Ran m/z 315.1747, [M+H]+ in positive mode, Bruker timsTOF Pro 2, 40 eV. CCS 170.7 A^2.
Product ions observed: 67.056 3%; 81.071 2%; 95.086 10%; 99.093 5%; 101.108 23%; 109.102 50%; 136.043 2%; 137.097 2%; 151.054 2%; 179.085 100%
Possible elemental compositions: C15H26N2O3S (+3.2 ppm), C13H28F2N2S2 (+3.9 ppm), C15H29ClF2S (+8.8 ppm); 32 CHNOPSFCl formulas within 10 ppm
Assigned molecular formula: C15H26N2O3S
Best-matching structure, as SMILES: CS(=O)(=O)N1CCCN(C(=O)CC2CC3CCC2C3)CC1
